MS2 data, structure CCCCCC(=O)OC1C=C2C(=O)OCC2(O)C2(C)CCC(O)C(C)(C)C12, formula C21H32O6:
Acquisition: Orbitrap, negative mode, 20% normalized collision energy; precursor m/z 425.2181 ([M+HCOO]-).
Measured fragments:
425.2167 (9), 361.2002 (9), 345.1689 (2), 263.1280 (4), 115.0765 (12), 44.9979 (100)
